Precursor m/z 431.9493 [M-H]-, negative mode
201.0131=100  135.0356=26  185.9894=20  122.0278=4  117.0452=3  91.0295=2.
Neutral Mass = 432.9566
Formula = C14H13BrFN3O3S2
Smiles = CN1c2ccc(F)cc2N(CCNC(=O)c2cc(Br)cs2)S1(=O)=O
Instrument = Orbitrap ID-X
Collision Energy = stepped or merged NCE 15/20/60
